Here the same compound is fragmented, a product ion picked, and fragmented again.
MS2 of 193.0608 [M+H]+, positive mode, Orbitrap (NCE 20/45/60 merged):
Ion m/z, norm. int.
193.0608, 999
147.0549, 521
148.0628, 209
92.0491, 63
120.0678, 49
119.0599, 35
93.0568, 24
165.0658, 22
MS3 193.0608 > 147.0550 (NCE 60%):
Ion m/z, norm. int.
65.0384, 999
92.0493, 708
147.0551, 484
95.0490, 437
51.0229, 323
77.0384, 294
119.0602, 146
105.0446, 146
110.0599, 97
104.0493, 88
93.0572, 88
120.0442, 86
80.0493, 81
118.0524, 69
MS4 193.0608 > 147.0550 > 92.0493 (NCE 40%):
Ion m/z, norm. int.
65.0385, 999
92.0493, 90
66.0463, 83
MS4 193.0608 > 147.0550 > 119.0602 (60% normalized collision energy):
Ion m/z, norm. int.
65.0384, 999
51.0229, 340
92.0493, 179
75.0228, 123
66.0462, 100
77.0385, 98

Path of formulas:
C9H9N2O3+ -(CH2O2)-> C8H7N2O+ -(C2HNO)-> C6H6N+
C9H9N2O3+ -(CH2O2)-> C8H7N2O+ -(CO)-> C7H7N2+
Predicted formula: C9H8N2O3. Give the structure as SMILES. O=C(O)Cc1ccc2[nH]c(=O)[nH]c2c1.
